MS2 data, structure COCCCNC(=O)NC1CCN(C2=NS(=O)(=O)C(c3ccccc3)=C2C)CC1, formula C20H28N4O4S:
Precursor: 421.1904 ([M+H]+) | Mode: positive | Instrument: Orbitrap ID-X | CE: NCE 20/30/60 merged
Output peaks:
-----
(306.1269 100)
(90.0910 50)
(332.1059 46)
(289.1004 27)
(421.1898 23)
(58.0649 23)
(171.0914 19)
(389.1636 13)
(235.0535 13)
(225.1384 10)
(80.0491 8)
(144.0804 7)
(109.0756 7)
(197.1071 4)
(68.0492 4)
(73.0645 4)
-----
